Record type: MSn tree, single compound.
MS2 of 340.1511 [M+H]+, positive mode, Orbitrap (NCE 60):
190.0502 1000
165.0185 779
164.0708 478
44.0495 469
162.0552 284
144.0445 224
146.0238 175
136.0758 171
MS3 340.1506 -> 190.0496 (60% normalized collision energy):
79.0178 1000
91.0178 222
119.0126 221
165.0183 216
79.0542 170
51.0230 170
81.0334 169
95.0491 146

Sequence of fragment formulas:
C15H22N3O6+ -(C5H14N2O3)-> C10H8NO3+
FORMULA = C15H21N3O6
CLASS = Benzenoids > Benzene and substituted derivatives > Benzoic acids and derivatives
NAME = LM 22A4
SMILES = C(=O)(NCCO)c1cc(C(=O)NCCO)cc(C(=O)NCCO)c1
